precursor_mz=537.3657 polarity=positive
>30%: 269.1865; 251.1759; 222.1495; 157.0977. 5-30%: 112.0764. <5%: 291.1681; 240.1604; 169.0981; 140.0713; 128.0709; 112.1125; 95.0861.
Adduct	[2M+H]+
Neutral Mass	268.1787
Formula	C14H24N2O3
Smiles	CC1(C(=O)NCC2(CO)CCCC2)CCC(=O)NC1
Instrument	Bruker timsTOF Pro 2
Collision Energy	40 eV
Ccs	230.9
